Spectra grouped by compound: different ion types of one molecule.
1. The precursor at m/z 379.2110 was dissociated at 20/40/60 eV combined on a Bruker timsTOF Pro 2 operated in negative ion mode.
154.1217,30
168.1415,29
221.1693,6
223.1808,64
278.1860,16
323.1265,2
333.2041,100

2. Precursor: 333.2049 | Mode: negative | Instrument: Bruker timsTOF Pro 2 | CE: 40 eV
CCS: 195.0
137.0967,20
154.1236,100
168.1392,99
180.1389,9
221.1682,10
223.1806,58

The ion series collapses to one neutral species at 334.2128 from 379.2110 as [M+HCOO]-; 334.2122 from 333.2049 as [M-H]-.
Formula: C16H26N6O2
Fragments: from the [M-H]- precursor, 223.1806 C13H23N2O-; 180.1389 C11H18NO-; 168.1392 C10H18NO-; 154.1236 C9H16NO-; 137.0967 C9H13O-
Smiles: C1CCCC(CCC(=O)N2CCN(C(=O)Cn3cnnn3)CC2)C1
Name: 3-cyclohexyl-1-{4-[2-(1H-1,2,3,4-tetrazol-1-yl)acetyl]piperazin-1-yl}propan-1-one
